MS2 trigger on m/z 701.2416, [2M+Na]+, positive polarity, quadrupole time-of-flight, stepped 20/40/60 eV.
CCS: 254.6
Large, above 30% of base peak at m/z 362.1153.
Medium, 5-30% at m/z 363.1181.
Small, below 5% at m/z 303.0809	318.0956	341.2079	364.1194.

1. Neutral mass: 339.1253
2. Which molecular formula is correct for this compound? C15H21N3O4S
